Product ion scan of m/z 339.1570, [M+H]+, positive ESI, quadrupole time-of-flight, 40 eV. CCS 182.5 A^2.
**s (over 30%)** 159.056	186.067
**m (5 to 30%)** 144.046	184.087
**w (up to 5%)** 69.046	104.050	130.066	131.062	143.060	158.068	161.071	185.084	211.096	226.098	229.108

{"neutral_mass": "338.1491", "precursor_ion": "C17H19N6O2+", "fragments": "186.067 C10H8N3O+; 185.084 C10H9N4+; 144.046 C9H6NO+; 130.066 C9H8N+; 104.050 C7H6N+", "formula": "C17H18N6O2", "rdbe": "12", "smiles": "Cc1ccc(-n2cnnc2)c(C(=O)NC2CC(O)C2n2cccn2)c1"}
